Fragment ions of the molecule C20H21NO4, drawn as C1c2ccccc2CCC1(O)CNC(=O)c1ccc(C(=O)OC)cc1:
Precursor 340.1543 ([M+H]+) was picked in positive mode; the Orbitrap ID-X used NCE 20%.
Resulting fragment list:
- major (> 30 %): 143.0853
- moderate (5–30 %): 163.0388 322.1436
